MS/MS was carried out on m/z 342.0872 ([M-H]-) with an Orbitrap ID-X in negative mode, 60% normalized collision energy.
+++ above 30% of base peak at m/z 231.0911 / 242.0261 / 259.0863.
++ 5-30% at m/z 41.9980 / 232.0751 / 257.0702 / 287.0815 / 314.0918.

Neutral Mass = 343.0957
Candidate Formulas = C14H14N7O2P (-0.5 ppm), C10H19F2N5O2S2 (-1.0 ppm), C8H13F4N9S (-1.7 ppm), C20H13N3O3 (-3.5 ppm), C9H18FN5O6S (-5.0 ppm); 42 CHNOPSFCl formulas within 5 ppm
Formula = C20H13N3O3
Fragments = 314.0918 C19H12N3O2-; 41.9980 CNO-
Groups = benzene ring, pyridine, furan, pyrimidine
Smiles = Cc1ccc(-c2cc(-c3ccco3)c3c(n2)oc2c(=O)nc[nH]c23)cc1
